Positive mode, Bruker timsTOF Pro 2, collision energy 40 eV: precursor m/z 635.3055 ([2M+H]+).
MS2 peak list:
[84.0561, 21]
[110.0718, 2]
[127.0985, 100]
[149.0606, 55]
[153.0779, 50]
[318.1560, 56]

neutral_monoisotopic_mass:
317.1488
Empirical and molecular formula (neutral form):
C15H19N5O3
Structure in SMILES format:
CC(NC(=O)NCc1ccc2c(c1)OCCO2)c1nncn1C
So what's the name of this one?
1-[(2,3-dihydro-1,4-benzodioxin-6-yl)methyl]-3-[1-(4-methyl-4H-1,2,4-triazol-3-yl)ethyl]urea
